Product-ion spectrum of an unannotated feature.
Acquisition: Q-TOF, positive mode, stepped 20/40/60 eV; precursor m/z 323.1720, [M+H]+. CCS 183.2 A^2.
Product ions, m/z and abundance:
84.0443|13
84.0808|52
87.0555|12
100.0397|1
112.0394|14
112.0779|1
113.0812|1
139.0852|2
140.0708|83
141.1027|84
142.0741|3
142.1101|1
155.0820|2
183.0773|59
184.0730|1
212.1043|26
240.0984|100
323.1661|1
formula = C15H22N4O4
smiles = O=C1CN(C(=O)NCCCN2C(=O)CCC2=O)CN1CC1CC1
